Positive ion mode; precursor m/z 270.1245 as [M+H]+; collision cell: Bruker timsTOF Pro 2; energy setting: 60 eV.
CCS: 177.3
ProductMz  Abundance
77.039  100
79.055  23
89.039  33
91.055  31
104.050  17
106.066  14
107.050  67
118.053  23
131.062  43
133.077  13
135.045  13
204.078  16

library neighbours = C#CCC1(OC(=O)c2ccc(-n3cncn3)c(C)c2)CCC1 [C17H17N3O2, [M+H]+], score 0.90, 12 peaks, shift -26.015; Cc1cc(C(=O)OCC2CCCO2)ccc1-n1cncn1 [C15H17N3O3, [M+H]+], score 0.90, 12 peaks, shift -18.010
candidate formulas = C15H15N3O2 (+3.0 ppm), C13H20NO3P (-3.2 ppm), C7H19N5O4S (+5.4 ppm), C10H15F4N3O (+7.8 ppm), C12H19N3O2S (-9.6 ppm); 18 CHNOPSFCl formulas within 10 ppm
formula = C15H15N3O2
smiles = CC#CCCOC(=O)c1ccc(-n2cncn2)c(C)c1
